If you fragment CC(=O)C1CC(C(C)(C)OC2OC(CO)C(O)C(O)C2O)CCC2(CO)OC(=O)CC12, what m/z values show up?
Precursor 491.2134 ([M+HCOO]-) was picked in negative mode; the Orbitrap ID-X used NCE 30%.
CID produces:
415.195:999[C20H31O9-] 445.205:961[C21H33O10-] 44.998:448[CHO2-] 161.046:429[C6H9O5-] 101.024:400[C4H5O3-] 89.024:393[C3H5O3-] 71.014:355[C3H3O2-] 59.014:334[C2H3O2-] 283.154:259[C15H23O5-] 113.024:252[C5H5O3-] 119.035:214[C4H7O4-] 179.056:91[C6H11O6-] 143.035:79[C6H7O4-] 73.029:78[C3H5O2-] 159.030:70[C6H7O5-] 85.029:70[C4H5O2-] 371.206:55[C19H31O7-] 235.133:54[C14H19O3-] 265.143:54[C15H21O4-] 253.143:46[C14H21O4-]
